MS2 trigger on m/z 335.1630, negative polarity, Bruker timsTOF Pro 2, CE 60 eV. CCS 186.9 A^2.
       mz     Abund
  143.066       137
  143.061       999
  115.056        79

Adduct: [M-H]-
Q: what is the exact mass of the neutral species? 336.1699
Which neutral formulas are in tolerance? C18H20N6O (+1.2 ppm), C17H24F4O2 (-2.9 ppm), C15H24N6OS (-8.8 ppm); 41 CHNOPSFCl formulas within 10 ppm
What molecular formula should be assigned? C18H20N6O
Fragmentation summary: 143.061 C9H7N2-
Anyone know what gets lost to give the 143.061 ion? C9H12N4O
Assigned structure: O=C(NCc1nnc2n1CCCCC2)c1cc(-c2ccccc2)[nH]n1
